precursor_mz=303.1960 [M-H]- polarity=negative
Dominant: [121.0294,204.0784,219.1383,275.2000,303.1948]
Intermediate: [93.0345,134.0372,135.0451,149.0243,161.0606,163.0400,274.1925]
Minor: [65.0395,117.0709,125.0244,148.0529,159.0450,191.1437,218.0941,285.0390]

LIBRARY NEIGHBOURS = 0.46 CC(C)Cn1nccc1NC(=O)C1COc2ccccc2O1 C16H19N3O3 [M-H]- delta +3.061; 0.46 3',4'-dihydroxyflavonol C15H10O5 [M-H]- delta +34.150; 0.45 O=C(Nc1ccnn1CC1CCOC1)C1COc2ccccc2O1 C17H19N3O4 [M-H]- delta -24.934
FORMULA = C19H28O3
CLASS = Quinone and hydroquinone lipids
SMILES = CCCCCCCc1c(O)cc(CC=C(C)C)c(O)c1C=O
NAME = Flavoglaucin
REPORTED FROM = Aspergillus glaucus, Aspergillus ruber, Aspergillus chevalieri, Aspergillus repens and others
INSTRUMENT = Orbitrap ID-X, MSn scans merged into one pseudo-MS2
COLLISION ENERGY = merged NCE 20/40/45/60
